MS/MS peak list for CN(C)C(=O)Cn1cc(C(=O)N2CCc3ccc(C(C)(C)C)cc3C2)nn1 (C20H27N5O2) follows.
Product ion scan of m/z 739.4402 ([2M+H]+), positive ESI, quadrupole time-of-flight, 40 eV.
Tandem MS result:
86.060:2[C4H8NO+] 153.067:51 155.082:4 188.144:8[C13H18N+] 190.160:19[C13H20N+] 314.223:2 342.218:9 370.224:100[C20H28N5O2+]
Ion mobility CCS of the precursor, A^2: 282.4
